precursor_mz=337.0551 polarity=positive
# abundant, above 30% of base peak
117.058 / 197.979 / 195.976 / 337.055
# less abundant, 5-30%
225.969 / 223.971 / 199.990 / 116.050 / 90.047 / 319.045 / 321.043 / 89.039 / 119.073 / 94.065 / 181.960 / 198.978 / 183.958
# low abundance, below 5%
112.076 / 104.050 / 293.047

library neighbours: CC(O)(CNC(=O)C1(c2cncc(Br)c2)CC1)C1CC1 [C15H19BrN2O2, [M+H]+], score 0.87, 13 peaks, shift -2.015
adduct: [M+H]+
formula: C15H17BrN2O2
groups: amide, alcohol, pyridine, pyrrolidine, aryl bromide
smiles: O=C(N1CC(O)C2(CC2)C1)C1(c2cncc(Br)c2)CC1
instrument: Bruker timsTOF Pro 2
collision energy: 20/40/60 eV combined
ccs: 172.8
